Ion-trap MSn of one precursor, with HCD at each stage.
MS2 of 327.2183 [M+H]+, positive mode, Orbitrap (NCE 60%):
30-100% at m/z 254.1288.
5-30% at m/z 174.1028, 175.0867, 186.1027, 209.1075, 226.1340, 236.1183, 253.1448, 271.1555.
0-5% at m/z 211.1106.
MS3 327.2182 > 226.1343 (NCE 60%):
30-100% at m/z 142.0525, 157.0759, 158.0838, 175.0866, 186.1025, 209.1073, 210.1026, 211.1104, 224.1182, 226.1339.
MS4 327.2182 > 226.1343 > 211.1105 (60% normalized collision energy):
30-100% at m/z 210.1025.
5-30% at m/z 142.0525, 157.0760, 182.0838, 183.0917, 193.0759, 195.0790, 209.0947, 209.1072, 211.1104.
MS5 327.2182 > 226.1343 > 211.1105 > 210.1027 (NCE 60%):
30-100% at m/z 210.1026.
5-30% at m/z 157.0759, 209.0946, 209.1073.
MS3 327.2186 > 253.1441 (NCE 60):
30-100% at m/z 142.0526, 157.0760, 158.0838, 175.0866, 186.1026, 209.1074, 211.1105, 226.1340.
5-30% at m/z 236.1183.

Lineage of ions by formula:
C19H27N4O+ -(C5H11NO)-> C14H16N3+ -(CH3)-> C13H13N3+ -(H)-> C13H12N3+
C19H27N4O+ -(C4H10O)-> C15H17N4+
formula	C19H26N4O
smiles	Cc1cc(C)c2ccc(N3CCC(C(=O)NC(C)(C)C)C3)nc2n1
